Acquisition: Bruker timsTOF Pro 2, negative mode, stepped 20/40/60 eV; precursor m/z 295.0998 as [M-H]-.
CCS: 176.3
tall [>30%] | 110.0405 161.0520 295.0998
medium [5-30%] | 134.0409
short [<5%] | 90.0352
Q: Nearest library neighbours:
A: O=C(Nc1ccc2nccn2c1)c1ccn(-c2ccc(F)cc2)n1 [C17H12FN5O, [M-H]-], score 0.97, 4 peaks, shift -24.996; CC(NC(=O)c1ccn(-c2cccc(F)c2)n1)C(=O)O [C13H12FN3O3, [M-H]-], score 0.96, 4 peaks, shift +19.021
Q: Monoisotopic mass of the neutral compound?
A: 296.1073
Q: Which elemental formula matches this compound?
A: C16H13FN4O
Q: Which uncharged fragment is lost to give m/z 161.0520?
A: C7H6N2O
Q: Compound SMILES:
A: c1cn(-c2ccc(F)cc2)nc1C(=O)Nc1cncc(C)c1
Q: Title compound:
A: 1-(4-fluorophenyl)-N-(5-methylpyridin-3-yl)-1H-pyrazole-3-carboxamide
